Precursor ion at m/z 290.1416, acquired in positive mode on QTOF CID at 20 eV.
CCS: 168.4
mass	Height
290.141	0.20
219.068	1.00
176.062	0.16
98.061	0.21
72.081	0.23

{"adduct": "[M+H]+", "neutral_mass": "289.1339", "formula": "C14H16FN5O", "fragments": "219.068 C10H8FN4O+, 176.062 C9H7FN3+, 98.061 C5H8NO+, 72.081 C4H10N+", "rdbe": "9", "name": "N-{[3-(4-fluorophenyl)-1H-1,2,4-triazol-5-yl]methyl}pyrrolidine-1-carboxamide", "smiles": "O=C(NCc1nc(-c2ccc(F)cc2)n[nH]1)N1CCCC1"}
